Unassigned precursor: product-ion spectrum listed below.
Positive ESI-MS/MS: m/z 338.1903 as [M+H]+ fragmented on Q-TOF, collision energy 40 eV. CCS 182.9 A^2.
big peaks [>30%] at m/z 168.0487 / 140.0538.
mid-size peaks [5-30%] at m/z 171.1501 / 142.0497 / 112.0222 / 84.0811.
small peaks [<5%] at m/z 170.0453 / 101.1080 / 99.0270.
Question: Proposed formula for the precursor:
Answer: C17H28N3O2S+
Question: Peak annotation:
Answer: 171.1501 C9H19N2O+; 168.0487 C8H10NOS+; 140.0538 C7H10NS+; 112.0222 C5H6NS+; 84.0811 C5H10N+
Question: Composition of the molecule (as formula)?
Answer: C17H27N3O2S
Question: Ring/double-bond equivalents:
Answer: 6
Question: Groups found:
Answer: amide; piperidine; thiazole
Question: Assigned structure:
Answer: Cc1nc(CCCC(=O)N2CCC(NC(=O)C(C)C)CC2)cs1
